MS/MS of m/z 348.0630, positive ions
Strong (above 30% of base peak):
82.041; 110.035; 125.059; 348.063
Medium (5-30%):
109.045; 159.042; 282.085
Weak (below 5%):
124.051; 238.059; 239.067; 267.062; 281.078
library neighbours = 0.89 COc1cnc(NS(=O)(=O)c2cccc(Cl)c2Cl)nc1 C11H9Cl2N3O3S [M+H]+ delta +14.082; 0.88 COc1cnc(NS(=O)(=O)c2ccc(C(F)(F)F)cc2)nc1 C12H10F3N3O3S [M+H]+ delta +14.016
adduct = [M+H]+
neutral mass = 347.0551
formula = C13H12F3N3O3S
fragments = 159.042 C8H6F3+, 110.035 C4H4N3O+
rdbe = 8
smiles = COc1cnc(NS(=O)(=O)c2ccc(C(F)(F)F)cc2C)nc1
instrument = Bruker timsTOF Pro 2
collision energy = 20/40/60 eV combined
ccs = 174.2
